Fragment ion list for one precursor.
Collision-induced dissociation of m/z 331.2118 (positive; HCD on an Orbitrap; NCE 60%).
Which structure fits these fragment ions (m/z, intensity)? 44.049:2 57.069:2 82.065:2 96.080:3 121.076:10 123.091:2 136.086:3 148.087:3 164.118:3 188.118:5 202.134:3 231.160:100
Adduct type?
[M+H]+
What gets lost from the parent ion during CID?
C5H8O2 (C5H8O2 (Boc group as isobutene + CO2)) to 231.160
Formula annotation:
C18H26N4O2
Functional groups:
aniline nitrogen; carbamate; pyrrolidine
Deduced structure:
CC(C)(C)OC(=O)N1CC2CN(c3cc4c(nn3)CCC4)CC2C1
